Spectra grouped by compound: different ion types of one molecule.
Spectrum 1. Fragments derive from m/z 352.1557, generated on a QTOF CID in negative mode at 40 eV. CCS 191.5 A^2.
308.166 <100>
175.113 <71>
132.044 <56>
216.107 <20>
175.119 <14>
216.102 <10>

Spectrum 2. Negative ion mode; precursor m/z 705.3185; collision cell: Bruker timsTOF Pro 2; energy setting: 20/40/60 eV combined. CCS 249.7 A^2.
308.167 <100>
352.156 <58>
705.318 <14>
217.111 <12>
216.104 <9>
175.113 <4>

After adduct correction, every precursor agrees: 353.1630 from 352.1557 as [M-H]-; 353.1629 from 705.3185 as [2M-H]-.
Formula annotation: C21H23NO4. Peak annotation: from the [M-H]- precursor, 308.166 C20H22NO2-; 216.102 C13H14NO2-; 175.113 C12H15O-; 132.044 C8H6NO-. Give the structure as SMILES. Cc1ccc(C2(C(=O)Nc3cccc(CC(=O)O)c3)CCOCC2)cc1.
